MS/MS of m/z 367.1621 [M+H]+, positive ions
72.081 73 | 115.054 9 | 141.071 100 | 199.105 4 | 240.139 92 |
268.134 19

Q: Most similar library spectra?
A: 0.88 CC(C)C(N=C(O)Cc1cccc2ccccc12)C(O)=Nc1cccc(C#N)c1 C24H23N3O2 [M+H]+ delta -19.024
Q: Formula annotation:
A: C19H21F3N2O2
Q: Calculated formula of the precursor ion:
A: C19H22F3N2O2+
Q: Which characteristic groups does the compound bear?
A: amide, benzene ring, trifluoromethyl
Q: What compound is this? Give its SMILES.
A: CC(C)C(NC(=O)Cc1cccc2ccccc12)C(=O)NCC(F)(F)F
Q: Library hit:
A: 3-methyl-2-[2-(naphthalen-1-yl)acetamido]-N-(2,2,2-trifluoroethyl)butanamide
Q: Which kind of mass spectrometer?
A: Bruker timsTOF Pro 2
Q: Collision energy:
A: stepped 20/40/60 eV
Q: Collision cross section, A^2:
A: 180.1
